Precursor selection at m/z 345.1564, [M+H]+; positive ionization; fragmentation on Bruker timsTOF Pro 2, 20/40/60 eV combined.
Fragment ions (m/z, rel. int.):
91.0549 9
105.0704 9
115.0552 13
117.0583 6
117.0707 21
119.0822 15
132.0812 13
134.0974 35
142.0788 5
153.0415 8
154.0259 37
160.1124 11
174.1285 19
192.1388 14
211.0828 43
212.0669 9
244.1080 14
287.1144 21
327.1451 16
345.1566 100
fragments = 287.1144 C14H15N4O3+, 211.0828 C8H11N4O3+, 154.0259 C5H4N3O3+, 134.0974 C9H12N+, 117.0707 C9H9+
formula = C17H20N4O4
smiles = Cc1ccccc1C1CN(C(=O)c2n[nH]c(C)c2[N+](=O)[O-])C(C)CO1
